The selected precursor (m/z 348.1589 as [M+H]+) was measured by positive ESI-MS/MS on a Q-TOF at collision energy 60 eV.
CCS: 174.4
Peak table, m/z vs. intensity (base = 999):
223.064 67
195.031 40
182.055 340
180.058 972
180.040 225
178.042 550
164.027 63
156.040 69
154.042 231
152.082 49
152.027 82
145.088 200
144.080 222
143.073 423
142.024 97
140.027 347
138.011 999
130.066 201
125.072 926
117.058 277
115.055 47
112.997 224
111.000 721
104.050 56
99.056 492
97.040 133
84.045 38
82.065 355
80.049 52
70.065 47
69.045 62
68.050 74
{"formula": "C17H22ClN5O", "fragments": "180.058 C10H11ClN+; 178.042 C10H9ClN+; 143.073 C10H9N+; 138.011 C7H5ClN+; 125.072 C6H9N2O+; 111.000 C6H4Cl+; 99.056 C4H7N2O+; 82.065 C5H8N+", "groups": "aniline nitrogen, urea, benzene ring, pyrrolidine, imidazole, aryl chloride", "smiles": "O=C(NCCCn1ccnc1)NC1CCN(c2cccc(Cl)c2)C1"}
